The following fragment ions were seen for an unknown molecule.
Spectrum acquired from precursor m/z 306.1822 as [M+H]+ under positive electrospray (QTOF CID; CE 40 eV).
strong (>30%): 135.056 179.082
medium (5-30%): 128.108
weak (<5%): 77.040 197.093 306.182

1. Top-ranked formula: C16H23N3O3
2. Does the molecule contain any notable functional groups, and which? amide, pyrazole
3. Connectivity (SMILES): CC1Cc2c(C(=O)N3CC4(CCCCO4)C3)n[nH]c2C(C)O1
4. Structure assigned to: rac-2-[(5R,7S)-5,7-dimethyl-1H,4H,5H,7H-pyrano[3,4-c]pyrazole-3-carbonyl]-5-oxa-2-azaspiro[3.5]nonane
